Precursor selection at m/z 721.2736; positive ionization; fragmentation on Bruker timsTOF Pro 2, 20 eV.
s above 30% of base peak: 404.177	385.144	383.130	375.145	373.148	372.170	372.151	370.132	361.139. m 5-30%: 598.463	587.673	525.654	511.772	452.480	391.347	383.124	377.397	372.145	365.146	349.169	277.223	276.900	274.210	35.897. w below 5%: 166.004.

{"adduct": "[2M+H]+", "neutral_mass": "360.1335", "formula": "C19H16N6O2", "smiles": "Cc1c(C(=O)O)nnn1-c1cccc2c1CCN(c1ncccc1C#N)C2", "name": "1-[2-(3-cyanopyridin-2-yl)-1,2,3,4-tetrahydroisoquinolin-5-yl]-5-methyl-1H-1,2,3-triazole-4-carboxylic acid"}
